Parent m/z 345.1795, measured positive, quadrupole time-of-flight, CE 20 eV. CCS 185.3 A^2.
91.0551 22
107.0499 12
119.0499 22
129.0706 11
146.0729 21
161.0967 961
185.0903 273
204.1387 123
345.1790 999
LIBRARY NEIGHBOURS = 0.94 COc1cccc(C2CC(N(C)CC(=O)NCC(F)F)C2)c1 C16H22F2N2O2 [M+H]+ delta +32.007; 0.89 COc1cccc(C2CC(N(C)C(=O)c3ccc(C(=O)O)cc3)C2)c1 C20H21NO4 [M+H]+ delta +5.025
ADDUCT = [M+H]+
CANDIDATE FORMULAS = C9H26Cl2N10 (+1.0 ppm), C17H23F3N2O2 (+3.1 ppm), C17H26F2N2OS (-3.4 ppm); 49 CHNOPSFCl formulas within 10 ppm
FORMULA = C17H23F3N2O2
PRECURSOR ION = C17H24F3N2O2+
SMILES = COc1cccc(C2CC(N(C)CC(=O)N(C)CC(F)(F)F)C2)c1
